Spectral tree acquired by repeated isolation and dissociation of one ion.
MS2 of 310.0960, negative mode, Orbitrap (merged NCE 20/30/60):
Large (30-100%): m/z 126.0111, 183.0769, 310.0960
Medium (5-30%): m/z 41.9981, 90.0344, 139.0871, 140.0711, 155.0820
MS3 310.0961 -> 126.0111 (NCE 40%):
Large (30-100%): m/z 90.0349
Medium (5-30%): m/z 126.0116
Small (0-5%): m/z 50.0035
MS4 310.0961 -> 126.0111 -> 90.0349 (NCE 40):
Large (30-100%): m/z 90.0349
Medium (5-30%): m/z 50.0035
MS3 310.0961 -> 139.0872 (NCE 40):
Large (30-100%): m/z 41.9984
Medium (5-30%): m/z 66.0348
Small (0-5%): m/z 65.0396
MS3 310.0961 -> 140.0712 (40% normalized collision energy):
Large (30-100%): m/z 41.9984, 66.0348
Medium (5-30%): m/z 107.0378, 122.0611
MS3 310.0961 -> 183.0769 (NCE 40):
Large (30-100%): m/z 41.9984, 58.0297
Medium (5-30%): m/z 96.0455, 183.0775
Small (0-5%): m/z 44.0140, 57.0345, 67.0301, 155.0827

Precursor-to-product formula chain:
C14H17ClN3O3- -(C8H12N2O3)-> C6H5ClN- -(ClH)-> C6H4N-
C14H17ClN3O3- -(C7H6ClNO2)-> C7H11N2O-
C14H17ClN3O3- -(C7H7ClN2O)-> C7H10NO2-
C14H17ClN3O3- -(C6H6ClN)-> C8H11N2O3-
ADDUCT	[M-H]-
FORMULA	C14H18ClN3O3
SMILES	NC(=O)C1(O)CCCN(CC(=O)Nc2ccccc2Cl)C1
